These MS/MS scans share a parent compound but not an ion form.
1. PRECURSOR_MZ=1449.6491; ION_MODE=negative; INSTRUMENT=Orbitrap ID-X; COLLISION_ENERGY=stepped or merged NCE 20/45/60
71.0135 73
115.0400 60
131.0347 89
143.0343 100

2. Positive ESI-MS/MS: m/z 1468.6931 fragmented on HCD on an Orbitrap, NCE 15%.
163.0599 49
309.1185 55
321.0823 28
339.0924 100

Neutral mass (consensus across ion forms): 1450.6564 from 1449.6491 as [M-H]-, 1450.6593 from 1468.6931 as [M+NH4]+
Q: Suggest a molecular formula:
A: C68H106O33
Q: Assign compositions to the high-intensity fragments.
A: from the [M-H]- precursor, 143.0343 C6H7O4-; 131.0347 C5H7O4-; 115.0400 C5H7O3-; 71.0135 C3H3O2-
Q: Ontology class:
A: Lipids and lipid-like molecules > Prenol lipids > Terpene glycosides
Q: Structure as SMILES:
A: CC=C(C)C(=O)OC1C(OC(C)=O)C23C(O)OC4(CCC5C6(C)CCC(OC7OC(C(=O)O)C(O)C(OC8OC(CO)C(O)C(O)C8OC8OC(C)C(O)C(O)C8OC8OCC(O)C(O)C8O)C7OC7OC(CO)C(O)C(O)C7O)C(C)(C)C6CCC5(C)C4(C)CC2OC(C)=O)C3CC1(C)C
